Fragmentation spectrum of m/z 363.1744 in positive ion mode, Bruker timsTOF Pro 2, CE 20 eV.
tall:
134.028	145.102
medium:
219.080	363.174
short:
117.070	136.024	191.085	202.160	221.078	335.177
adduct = [M+H]+
candidate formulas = C19H26N2O3S (+2.0 ppm), C18H29Cl2FN2 (-5.7 ppm), C13H26ClF3N4O2 (-6.9 ppm), C11H25ClF2N6O3 (+7.3 ppm), C15H30Cl2F2N2O (-8.8 ppm); 75 CHNOPSFCl formulas within 10 ppm
formula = C19H26N2O3S
smiles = Cc1ccccc1C1CC(N(C(=O)CN2CCCS2(=O)=O)C2CC2)C1
name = N-cyclopropyl-2-(1,1-dioxo-1lambda6,2-thiazolidin-2-yl)-N-[3-(2-methylphenyl)cyclobutyl]acetamide
